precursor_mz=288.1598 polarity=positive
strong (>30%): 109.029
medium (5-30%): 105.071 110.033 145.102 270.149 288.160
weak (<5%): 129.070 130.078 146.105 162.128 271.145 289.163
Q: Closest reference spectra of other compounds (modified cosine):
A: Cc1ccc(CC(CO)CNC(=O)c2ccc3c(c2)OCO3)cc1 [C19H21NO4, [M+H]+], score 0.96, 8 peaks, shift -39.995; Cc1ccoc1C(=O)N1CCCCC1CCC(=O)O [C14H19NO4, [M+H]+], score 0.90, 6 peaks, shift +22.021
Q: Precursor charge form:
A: [M+H]+
Q: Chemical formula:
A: C17H21NO3
Q: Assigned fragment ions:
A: 270.149 C17H20NO2+; 145.102 C11H13+; 109.029 C6H5O2+; 105.071 C8H9+
Q: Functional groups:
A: amide; alcohol; benzene ring; furan
Q: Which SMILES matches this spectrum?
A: Cc1ccc(CC(CO)CNC(=O)c2ccoc2C)cc1
Q: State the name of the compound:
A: N-{3-hydroxy-2-[(4-methylphenyl)methyl]propyl}-2-methylfuran-3-carboxamide
Q: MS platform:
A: Bruker timsTOF Pro 2
Q: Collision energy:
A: stepped 20/40/60 eV
Q: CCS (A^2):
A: 164.4
